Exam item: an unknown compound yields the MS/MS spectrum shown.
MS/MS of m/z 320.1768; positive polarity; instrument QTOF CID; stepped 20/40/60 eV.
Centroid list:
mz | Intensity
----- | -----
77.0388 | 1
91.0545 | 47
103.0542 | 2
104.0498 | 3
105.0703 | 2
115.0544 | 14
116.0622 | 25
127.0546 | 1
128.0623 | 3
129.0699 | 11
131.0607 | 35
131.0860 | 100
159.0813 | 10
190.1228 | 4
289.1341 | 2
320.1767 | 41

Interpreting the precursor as [M+H]+ gives M = 320.1768 - 1.0073, i.e. 319.1695 Da.
Mass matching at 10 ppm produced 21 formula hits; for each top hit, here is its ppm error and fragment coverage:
C17H22FN3O2 -0.3 ppm, 100%
C20H21N3O +3.3 ppm, 100%
C17H25N3OS -7.2 ppm, 99%
C13H18FN9 +8.2 ppm, 94%
Equal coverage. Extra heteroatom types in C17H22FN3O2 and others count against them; C20H21N3O stands (+3.3 ppm, RDBE 12).
Major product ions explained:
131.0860 C10H11+, loss of C10H11N3O
131.0607 C8H7N2+, loss of C12H15NO
116.0622 C9H8+, loss of C11H14N3O
115.0544 C9H7+, loss of C11H15N3O
91.0545 C7H7+, loss of C13H15N3O
Portions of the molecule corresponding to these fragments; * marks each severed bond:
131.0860 *C1(c2cccc(C)c2)CC1
131.0607 *Cc1nc2ccccc2[nH]1
116.0622 *c1cccc(C2(*)CC2)c1
115.0544 *c1cccc(C2(*)CC2)c1
So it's Cc1cccc(C2(C(=O)N(C)Cc3nc4ccccc4[nH]3)CC2)c1, which fits C20H21N3O.
